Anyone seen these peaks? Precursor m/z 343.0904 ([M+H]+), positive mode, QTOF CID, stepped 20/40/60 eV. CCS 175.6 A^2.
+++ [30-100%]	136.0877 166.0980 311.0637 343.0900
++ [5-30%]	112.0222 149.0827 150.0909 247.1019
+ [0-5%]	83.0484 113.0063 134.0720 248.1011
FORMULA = C13H18N4O3S2
SMILES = c1cc(C)sc1S(=O)(=O)NC1CCCn2nc(COC)nc21
